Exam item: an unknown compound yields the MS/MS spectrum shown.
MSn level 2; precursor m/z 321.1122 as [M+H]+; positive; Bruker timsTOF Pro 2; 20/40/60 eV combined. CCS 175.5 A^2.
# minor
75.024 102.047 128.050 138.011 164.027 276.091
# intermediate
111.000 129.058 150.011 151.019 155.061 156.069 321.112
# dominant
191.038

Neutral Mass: 320.1040
Precursor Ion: C15H18ClN4O2+
Fragments: 191.038 C10H8ClN2+; 156.069 C10H8N2+; 111.000 C6H4Cl+
Formula: C15H17ClN4O2
Rdbe: 9
Groups: amide, tertiary amine, benzene ring, morpholine, pyrazole, aryl chloride
Smiles: NC(=O)C1CN(Cc2ccn(-c3ccc(Cl)cc3)n2)CCO1
